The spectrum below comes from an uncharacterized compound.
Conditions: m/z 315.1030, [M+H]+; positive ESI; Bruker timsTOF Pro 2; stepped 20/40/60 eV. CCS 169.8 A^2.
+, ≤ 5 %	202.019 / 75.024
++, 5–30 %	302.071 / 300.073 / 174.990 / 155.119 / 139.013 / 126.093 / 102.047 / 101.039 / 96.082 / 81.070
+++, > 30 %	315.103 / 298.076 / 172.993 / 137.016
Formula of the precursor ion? C15H21Cl2N2O+. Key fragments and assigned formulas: 298.076 C15H18Cl2NO+; 172.993 C8H7Cl2+; 137.016 C8H6Cl+. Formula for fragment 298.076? C15H18Cl2NO+. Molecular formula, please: C15H20Cl2N2O. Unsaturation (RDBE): 6. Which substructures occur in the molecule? amide, tertiary amine, benzene ring, piperidine, aryl chloride. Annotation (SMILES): Clc1cc(Cl)cc(CCN2CCCC(CC(N)=O)C2)c1.
